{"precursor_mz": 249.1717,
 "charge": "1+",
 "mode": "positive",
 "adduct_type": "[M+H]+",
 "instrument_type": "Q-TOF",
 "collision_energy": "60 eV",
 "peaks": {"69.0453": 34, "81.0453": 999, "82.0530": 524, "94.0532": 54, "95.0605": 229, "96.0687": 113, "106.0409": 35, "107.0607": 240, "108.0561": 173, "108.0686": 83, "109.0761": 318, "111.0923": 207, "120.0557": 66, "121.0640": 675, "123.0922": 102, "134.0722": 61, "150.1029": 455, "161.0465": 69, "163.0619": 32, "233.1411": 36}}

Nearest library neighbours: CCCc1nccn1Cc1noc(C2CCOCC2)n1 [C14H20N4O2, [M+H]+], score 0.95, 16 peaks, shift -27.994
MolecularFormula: C13H20N4O
Assigned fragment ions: 123.0922 C7H11N2+, 111.0923 C6H11N2+, 109.0761 C6H9N2+, 107.0607 C6H7N2+, 96.0687 C5H8N2+, 95.0605 C5H7N2+, 82.0530 C4H6N2+, 81.0453 C4H5N2+
How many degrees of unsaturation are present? 6
What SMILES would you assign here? CCCc1nccn1Cc1noc(C(C)(C)C)n1
